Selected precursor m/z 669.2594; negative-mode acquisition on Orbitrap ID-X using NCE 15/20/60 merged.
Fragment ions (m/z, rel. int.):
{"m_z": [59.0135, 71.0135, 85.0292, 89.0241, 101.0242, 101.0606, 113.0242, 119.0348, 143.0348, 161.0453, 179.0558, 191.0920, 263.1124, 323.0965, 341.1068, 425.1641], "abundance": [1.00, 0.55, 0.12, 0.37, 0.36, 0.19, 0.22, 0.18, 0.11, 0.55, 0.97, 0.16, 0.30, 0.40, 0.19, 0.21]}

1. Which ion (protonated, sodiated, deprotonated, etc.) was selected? [M+HCOO]-
2. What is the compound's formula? C27H44O16
3. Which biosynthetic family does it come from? Terpenoids; Monoterpenoids; Iridoids monoterpenoids
4. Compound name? Kanokoside D
5. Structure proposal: CC(C)CC(=O)OC1OC=C(COC2OC(COC3OC(CO)C(O)C(O)C3O)C(O)C(O)C2O)C2CC(O)C(CO)C12
6. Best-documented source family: Caprifoliaceae
